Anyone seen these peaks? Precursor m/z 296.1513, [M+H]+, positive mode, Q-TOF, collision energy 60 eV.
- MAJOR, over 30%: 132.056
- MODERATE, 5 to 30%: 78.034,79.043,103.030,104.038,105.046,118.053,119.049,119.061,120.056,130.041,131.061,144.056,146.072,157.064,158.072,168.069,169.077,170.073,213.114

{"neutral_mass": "295.1433", "precursor_ion": "C16H18N5O+", "formula": "C16H17N5O", "groups": "aniline nitrogen; nitrile; pyridine; piperidine", "smiles": "N#Cc1cnccc1N1CCCC(c2noc(C3CC3)n2)C1"}
